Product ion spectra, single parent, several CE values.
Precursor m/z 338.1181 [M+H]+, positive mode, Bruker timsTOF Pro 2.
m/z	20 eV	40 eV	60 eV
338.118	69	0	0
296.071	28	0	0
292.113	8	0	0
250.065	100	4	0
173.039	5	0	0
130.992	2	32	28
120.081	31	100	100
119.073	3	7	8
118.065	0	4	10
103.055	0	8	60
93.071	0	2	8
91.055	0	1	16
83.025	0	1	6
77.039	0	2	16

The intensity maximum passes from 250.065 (C11H12N3O2S+) at low energy to 120.081 (C8H10N+) at high energy.
{"fragments": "296.071 C12H14N3O4S+, 250.065 C11H12N3O2S+, 130.992 C3H3N2O2S+, 120.081 C8H10N+, 118.065 C8H8N+, 103.055 C8H7+, 91.055 C7H7+, 77.039 C6H5+", "formula": "C15H19N3O4S", "smiles": "CC(C)n1cc(S(=O)(=O)NC(Cc2ccccc2)C(=O)O)cn1", "name": "(2R)-3-phenyl-2-[1-(propan-2-yl)-1H-pyrazole-4-sulfonamido]propanoic acid"}
